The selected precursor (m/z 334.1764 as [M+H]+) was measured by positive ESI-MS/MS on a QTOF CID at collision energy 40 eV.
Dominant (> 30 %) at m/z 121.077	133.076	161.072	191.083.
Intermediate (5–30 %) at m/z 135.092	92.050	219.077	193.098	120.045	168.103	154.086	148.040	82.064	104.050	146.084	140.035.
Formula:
C17H23N3O4
Structural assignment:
CN(CC1CC(O)C1)C(=O)C1OCC(=O)N(C)C1c1cccnc1
